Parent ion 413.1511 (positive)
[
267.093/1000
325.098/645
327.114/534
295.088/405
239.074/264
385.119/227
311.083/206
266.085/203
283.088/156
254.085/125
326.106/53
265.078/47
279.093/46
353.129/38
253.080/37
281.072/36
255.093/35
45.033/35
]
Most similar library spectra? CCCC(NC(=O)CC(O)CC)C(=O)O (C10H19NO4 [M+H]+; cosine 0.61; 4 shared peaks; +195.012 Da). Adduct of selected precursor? [M+H]+. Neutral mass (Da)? 412.1435. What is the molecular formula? C22H21FN2O5. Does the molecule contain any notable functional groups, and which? ester, amide, methoxy, benzene ring, pyridine, aryl fluoride. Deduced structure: CCOC(=O)COc1cc(-c2ccc(F)cc2)nc2ccc(NC(=O)COC)cc12. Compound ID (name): ETHYL 2-{[2-(4-FLUOROPHENYL)-6-(2-METHOXYACETAMIDO)QUINOLIN-4-YL]OXY}ACETATE. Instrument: Orbitrap ID-X. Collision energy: NCE 60.
